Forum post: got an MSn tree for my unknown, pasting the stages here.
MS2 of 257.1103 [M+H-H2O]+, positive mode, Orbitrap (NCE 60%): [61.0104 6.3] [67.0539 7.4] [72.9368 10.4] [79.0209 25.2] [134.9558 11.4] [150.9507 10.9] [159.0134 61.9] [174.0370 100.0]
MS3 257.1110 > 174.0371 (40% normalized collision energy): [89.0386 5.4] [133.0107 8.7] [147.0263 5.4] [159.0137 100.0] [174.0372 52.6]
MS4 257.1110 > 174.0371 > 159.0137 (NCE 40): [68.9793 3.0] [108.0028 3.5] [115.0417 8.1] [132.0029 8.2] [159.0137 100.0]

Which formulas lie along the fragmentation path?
C15H17N2S+ -(C5H9N)-> C10H8NS+ -(CH3)-> C9H5NS+
formula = C15H18N2OS
smiles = CN(C(=O)c1cc2ccccc2s1)C(CN)C1CC1
